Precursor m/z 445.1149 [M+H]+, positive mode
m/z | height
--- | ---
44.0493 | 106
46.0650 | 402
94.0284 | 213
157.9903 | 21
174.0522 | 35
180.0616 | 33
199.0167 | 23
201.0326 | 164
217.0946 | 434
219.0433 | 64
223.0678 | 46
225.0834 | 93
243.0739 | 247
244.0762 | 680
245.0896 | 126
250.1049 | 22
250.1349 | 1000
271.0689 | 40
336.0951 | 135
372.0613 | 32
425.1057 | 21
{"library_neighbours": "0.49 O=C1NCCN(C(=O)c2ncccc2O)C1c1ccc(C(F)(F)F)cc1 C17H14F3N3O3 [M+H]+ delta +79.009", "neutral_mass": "444.1079", "formula": "C18H19F3N4O4S", "precursor_ion": "C18H20F3N4O4S+", "fragments": "243.0739 C11H10F3N2O+, 217.0946 C10H12F3N2+, 46.0650 C2H8N+", "smiles": "CN(C)S(=O)(=O)c1c[nH]c(C(=O)N2CCNC(=O)C2c2ccc(C(F)(F)F)cc2)c1", "instrument": "Orbitrap ID-X", "collision_energy": "30% (normalized)"}
